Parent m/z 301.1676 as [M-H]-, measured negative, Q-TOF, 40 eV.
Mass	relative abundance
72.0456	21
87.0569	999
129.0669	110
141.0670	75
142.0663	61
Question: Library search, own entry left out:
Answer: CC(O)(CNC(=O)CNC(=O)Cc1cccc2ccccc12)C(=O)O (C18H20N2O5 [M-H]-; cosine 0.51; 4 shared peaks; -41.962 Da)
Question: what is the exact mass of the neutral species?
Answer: 302.1743
Question: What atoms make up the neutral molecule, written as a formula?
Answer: C16H22N4O2
Question: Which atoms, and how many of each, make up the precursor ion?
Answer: C16H21N4O2-
Question: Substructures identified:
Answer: amide; secondary amine; benzene ring; indole
Question: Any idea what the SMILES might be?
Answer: CNCCC(=O)NC(Cc1c[nH]c2ccccc12)C(=O)NC
